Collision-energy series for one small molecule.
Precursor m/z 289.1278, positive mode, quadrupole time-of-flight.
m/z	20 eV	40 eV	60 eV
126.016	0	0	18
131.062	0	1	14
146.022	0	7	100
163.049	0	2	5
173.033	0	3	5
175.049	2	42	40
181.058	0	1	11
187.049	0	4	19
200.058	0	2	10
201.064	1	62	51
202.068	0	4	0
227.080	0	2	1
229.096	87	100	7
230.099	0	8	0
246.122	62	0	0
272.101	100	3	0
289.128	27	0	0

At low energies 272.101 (C12H13F3N3O+) dominates the spectrum; 146.022 (C6H3F3N+) does so at high energies.
Adduct: [M+H]+
Formula: C12H15F3N4O
Smiles: NC(=O)N1CCCC(Nc2ccc(C(F)(F)F)cn2)C1
